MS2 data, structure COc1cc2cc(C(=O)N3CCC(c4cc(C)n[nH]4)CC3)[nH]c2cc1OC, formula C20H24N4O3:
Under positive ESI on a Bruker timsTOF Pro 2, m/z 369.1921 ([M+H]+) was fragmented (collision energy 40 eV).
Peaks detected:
strong (>30%): 166.135 [C9H16N3+] 176.071 [C10H10NO2+] 204.066 [C11H10NO3+]
medium (5-30%): 149.060 149.108 [C9H13N2+] 164.119 [C9H14N3+] 192.114 [C10H14N3O+]
weak (<5%): 95.061 [C5H7N2+] 109.077 [C6H9N2+] 161.048
Ion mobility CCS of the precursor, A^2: 195.5
